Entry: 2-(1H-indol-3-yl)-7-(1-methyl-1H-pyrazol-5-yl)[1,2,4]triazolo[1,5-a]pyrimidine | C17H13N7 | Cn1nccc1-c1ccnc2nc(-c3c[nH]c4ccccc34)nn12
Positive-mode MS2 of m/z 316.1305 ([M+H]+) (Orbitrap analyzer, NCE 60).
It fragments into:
large, above 30% of base peak: m/z 116.049,117.057,131.060
medium, 5-30%: m/z 105.044,132.055,159.066,177.077,289.120
